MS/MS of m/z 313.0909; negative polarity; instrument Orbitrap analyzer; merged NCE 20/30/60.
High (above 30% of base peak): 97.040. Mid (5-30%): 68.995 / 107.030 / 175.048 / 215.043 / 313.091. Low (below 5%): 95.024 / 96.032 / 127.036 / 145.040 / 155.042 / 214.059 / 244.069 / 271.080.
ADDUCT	[M-H]-
NEUTRAL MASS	314.0991
PRECURSOR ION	C13H12F3N4O2-
FORMULA	C13H13F3N4O2
RDBE	8
SMILES	c1(NC(=O)Cn2nc(C(F)(F)F)cc2C2CC2)cc(C)on1
NAME	2-[5-cyclopropyl-3-(trifluoromethyl)-1H-pyrazol-1-yl]-N-(5-methyl-3-isoxazolyl)acetamide
